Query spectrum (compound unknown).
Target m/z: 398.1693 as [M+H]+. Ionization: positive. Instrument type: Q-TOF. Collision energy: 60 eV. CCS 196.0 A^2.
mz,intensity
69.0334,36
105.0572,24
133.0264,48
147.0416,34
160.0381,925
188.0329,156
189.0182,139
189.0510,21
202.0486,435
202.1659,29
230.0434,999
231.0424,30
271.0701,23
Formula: C19H22F3N3O3. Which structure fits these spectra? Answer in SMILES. CC(=O)Nc1cc(C(=O)N2CCC(NC(=O)C3CC3)CC2)cc(C(F)(F)F)c1.
